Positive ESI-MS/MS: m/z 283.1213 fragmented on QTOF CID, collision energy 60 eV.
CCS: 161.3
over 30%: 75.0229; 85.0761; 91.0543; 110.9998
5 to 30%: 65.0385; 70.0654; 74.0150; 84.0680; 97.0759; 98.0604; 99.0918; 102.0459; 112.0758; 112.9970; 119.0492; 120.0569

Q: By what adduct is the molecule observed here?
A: [M+H]+
Q: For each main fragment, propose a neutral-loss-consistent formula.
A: 110.9998 C6H4Cl+; 98.0604 C5H8NO+; 91.0543 C7H7+; 85.0761 C4H9N2+; 75.0229 C6H3+
Q: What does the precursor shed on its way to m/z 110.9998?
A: C8H16N2O2
Q: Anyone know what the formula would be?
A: C14H19ClN2O2
Q: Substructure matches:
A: amide; secondary amine; benzene ring; piperazine; aryl chloride
Q: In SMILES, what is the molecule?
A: CC1CN(C(=O)C(C)Oc2ccccc2Cl)CCN1
